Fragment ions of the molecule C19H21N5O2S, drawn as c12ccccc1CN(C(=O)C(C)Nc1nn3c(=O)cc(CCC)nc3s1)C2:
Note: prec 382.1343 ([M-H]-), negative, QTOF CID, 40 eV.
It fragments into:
strong (>30%): 154.034 168.037 208.042
medium (5-30%): 116.051 140.005 141.025 169.044 177.078 193.019 209.051 235.064 235.070 288.092
weak (<5%): 71.981 135.056 382.136
Ion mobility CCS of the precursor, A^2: 199.9
